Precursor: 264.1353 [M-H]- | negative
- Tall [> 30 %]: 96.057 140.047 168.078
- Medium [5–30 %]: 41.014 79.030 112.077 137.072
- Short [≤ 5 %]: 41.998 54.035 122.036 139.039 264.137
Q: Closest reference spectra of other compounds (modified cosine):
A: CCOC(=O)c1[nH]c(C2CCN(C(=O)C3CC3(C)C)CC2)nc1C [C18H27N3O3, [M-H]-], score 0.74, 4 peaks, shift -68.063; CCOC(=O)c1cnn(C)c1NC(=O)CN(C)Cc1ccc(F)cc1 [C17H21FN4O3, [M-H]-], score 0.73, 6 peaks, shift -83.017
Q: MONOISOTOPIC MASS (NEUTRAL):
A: 265.1426
Q: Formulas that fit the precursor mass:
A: C13H19N3O3 (-0.2 ppm), C8H20ClN7O (+3.0 ppm), C7H20N7O2P (+3.6 ppm); 5 CHNOPSFCl formulas within 5 ppm
Q: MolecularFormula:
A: C13H19N3O3
Q: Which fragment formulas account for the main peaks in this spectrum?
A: 168.078 C7H10N3O2-; 140.047 C5H6N3O2-; 112.077 C6H10NO-; 96.057 C4H6N3-; 79.030 C4H3N2-
Q: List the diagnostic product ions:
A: 41.998 = cyanate
Q: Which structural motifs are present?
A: ester, amide, pyrazole
Q: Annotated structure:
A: C1(C(C)C(=O)Nc2n[nH]c(C(=O)OCC)c2C)CC1
Q: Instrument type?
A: Orbitrap ID-X
Q: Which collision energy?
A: 45% (normalized)
